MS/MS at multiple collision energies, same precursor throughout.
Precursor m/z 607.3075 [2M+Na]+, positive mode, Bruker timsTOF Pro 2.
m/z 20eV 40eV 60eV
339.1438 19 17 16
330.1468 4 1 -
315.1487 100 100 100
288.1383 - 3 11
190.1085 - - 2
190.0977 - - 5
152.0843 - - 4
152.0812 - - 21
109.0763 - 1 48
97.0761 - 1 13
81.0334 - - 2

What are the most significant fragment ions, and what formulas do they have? 109.0763 C6H9N2+, 97.0761 C5H9N2+. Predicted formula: C16H21FN2O2. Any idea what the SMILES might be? C(C)C(C(=O)N1CCCNC(=O)C1C)c1ccc(F)cc1.
